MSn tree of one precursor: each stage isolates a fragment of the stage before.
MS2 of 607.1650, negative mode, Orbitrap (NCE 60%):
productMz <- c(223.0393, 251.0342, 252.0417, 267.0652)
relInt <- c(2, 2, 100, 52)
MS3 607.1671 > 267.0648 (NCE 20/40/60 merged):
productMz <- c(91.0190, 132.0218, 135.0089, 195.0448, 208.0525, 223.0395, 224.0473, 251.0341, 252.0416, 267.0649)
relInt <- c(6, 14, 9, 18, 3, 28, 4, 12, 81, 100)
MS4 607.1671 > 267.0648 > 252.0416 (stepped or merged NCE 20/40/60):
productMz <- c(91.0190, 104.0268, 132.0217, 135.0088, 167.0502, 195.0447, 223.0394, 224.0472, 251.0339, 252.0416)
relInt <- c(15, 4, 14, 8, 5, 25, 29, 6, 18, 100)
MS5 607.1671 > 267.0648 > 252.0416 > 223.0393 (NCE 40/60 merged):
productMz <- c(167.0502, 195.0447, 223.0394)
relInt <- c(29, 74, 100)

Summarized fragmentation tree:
C28H31O15- -(C12H20O11)-> C16H11O4- -(CH3)-> C15H8O4- -(CHO)-> C14H7O3-
1. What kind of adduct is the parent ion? [M+HCOO]-
2. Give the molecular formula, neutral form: C27H30O13
3. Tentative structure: COc1ccc(-c2coc3cc(OC4OC(CO)C(O)C(O)C4OC4OCC(O)(CO)C4O)ccc3c2=O)cc1
4. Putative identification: Glycyroside
5. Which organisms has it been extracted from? Spatholobus suberectus, Glycyrrhiza uralensis
